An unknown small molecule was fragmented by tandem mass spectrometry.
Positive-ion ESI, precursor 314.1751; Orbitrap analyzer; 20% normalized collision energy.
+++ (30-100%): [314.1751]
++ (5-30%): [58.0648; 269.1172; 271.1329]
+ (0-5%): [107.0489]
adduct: [M]+
formula: C19H24NO3+
np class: Alkaloids / Tyrosine alkaloids / Isoquinoline alkaloids
smiles: COc1cc2c(cc1O)C(Cc1ccc(O)cc1)[N+](C)(C)CC2
name: Magnocurarine
reported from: Lindera megaphylla, Lindera angustifolia
